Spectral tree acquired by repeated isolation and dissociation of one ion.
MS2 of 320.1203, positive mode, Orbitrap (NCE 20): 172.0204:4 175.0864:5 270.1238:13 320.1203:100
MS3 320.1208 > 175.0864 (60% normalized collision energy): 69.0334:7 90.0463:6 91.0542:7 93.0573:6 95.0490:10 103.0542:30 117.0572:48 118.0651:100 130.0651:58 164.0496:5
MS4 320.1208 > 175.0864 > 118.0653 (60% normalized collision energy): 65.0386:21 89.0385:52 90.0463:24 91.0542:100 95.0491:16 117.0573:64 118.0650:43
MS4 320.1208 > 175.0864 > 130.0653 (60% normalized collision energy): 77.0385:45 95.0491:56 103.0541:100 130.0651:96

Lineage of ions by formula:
C16H16F2N3O2+ -(C6H5F2NO)-> C10H11N2O+ -(C2H3NO)-> C8H8N+
C16H16F2N3O2+ -(C6H5F2NO)-> C10H11N2O+ -(CH3NO)-> C9H8N+
Adduct	[M+H]+
Formula	C16H15F2N3O2
Smiles	O=C(c1ccc(OC(F)F)nc1)N1CCCC1c1ccncc1
